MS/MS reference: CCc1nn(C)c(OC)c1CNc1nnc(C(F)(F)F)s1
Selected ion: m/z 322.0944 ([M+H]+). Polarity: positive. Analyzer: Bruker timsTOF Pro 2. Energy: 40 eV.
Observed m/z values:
68.049 (4)
95.049 (2)
109.076 (2) "C6H9N2+"
123.056 (13) "C6H7N2O+"
124.087 (9) "C6H10N3+"
125.095 (4)
137.071 (9) "C7H9N2O+"
138.079 (39)
153.103 (100) "C8H13N2O+"
182.000 (3) "C4H3F3N3S+"
CCS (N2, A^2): 169.0
